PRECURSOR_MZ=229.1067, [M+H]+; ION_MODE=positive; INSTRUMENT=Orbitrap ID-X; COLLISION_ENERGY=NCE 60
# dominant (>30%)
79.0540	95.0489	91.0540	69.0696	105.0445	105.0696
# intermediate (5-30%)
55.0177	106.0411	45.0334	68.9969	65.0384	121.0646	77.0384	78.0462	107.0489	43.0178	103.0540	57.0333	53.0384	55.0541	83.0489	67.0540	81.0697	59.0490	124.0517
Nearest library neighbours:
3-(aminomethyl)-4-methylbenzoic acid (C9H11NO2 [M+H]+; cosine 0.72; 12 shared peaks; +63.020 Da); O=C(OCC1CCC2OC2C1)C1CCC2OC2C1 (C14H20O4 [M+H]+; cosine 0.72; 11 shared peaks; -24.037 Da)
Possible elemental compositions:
C9H18F2O2S (-0.6 ppm), C11H16O5 (-1.5 ppm), C7H12F4N4 (-1.7 ppm), C12H17FOS (+4.4 ppm); 5 CHNOPSFCl formulas within 5 ppm
Anyone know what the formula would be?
C11H16O5
Elemental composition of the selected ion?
C11H17O5+
Which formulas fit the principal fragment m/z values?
121.0646 C8H9O+; 107.0489 C7H7O+; 106.0411 C7H6O+; 95.0489 C6H7O+; 57.0333 C3H5O+; 55.0177 C3H3O+; 45.0334 C2H5O+; 43.0178 C2H3O+
Structural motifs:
alcohol; methoxy
Structure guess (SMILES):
COc1cc(=O)oc(C(C)C(C)O)c1CO
What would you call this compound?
(7S,8R)-(-)-Chlamydospordiol
From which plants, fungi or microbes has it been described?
Gibberella tricincta
